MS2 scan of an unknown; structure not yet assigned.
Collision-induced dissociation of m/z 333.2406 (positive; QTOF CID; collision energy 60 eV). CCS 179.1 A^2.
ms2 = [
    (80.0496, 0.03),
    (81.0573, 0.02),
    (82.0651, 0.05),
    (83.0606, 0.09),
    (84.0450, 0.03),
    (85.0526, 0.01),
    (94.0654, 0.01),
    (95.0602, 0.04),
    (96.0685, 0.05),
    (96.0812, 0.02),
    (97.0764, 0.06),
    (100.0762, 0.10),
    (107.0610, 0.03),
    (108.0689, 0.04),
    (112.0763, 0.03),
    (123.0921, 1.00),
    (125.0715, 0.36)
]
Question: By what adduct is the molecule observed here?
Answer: [M+H]+
Question: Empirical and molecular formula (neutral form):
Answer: C17H28N6O
Question: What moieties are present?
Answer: secondary amine; tertiary amine; morpholine; imidazole; pyrazole
Question: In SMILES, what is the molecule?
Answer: Cc1cc(C(C)NCC2OCCN(C)C2c2cncn2C)nn1C
